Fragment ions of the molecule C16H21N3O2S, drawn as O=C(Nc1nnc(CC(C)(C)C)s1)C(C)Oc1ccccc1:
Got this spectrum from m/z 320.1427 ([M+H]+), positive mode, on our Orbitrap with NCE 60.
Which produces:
# S [30-100%]
142.0430 [C5H8N3S+]; 115.0195 [C3H5N3S+]; 57.0696 [C4H9+]; 171.0822 [C7H13N3S+]; 198.1057 [C9H16N3S+]; 121.0644 [C8H9O+]; 116.0273 [C3H6N3S+]
# M [5-30%]
172.0901 [C7H14N3S+]; 93.0695 [C7H9+]; 155.0632 [C7H11N2S+]; 95.0487 [C6H7O+]; 74.0055; 99.0007 [C3H3N2S+]; 75.0007; 101.0164 [C3H5N2S+]; 75.0133
